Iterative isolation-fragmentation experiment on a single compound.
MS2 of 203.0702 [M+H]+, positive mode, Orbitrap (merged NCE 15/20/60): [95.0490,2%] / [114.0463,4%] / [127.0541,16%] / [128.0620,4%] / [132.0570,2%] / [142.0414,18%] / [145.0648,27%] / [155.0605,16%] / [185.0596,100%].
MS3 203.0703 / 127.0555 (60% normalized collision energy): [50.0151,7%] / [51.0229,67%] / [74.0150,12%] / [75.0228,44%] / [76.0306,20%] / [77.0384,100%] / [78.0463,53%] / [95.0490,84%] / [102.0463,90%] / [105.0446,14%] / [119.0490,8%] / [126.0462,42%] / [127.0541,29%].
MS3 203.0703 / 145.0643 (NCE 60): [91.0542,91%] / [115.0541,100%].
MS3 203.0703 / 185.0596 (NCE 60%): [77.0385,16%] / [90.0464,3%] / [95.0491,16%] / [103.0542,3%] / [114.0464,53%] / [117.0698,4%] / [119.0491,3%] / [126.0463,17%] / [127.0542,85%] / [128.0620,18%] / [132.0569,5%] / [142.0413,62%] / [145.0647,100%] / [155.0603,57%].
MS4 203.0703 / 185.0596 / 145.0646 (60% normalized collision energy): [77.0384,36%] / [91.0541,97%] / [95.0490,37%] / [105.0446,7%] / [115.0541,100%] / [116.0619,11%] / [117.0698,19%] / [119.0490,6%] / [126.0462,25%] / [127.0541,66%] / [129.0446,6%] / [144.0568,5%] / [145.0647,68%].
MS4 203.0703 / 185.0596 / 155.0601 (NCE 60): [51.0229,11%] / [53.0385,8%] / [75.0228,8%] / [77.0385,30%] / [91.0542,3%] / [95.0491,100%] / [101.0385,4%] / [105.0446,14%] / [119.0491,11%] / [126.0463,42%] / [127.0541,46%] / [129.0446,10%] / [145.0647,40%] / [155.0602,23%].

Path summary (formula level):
C12H11O3+, minus C2H2O2 gives C10H9O+
C12H11O3+, minus H2O gives C12H9O2+, minus C2O gives C10H9O+
Q: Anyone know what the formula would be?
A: C12H10O3
Q: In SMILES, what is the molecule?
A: COc1cc2ccccc2cc1C(=O)O
Q: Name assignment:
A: 3-Methoxy-2-naphthoic acid
